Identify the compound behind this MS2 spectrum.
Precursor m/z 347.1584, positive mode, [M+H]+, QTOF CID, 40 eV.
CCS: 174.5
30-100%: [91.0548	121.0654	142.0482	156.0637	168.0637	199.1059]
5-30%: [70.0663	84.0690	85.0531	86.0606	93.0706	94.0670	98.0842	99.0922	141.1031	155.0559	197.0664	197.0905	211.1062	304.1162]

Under [M+H]+, neutral M equals 347.1584 - 1.0073 = 346.1511 Da.
formula_candidates=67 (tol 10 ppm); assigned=C16H21F3N2O3; error=+2.0 ppm; rdbe=6
Assigned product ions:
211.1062 C8H14F3N2O+, loss of C8H8O2
199.1059 C7H14F3N2O+, loss of C9H8O2
197.0905 C7H12F3N2O+, loss of C9H10O2
168.0637 C6H9F3NO+, loss of C10H13NO2
156.0637 C5H9F3NO+, loss of C11H13NO2
142.0482 C4H7F3NO+, loss of C12H15NO2
91.0548 C7H7+, loss of C9H15F3N2O3
Identity: 2-(2-methylphenoxy)-1-[4-(3,3,3-trifluoro-2-hydroxypropyl)piperazin-1-yl]ethan-1-one, C16H21F3N2O3, structure Cc1ccccc1OCC(=O)N1CCN(CC(O)C(F)(F)F)CC1.
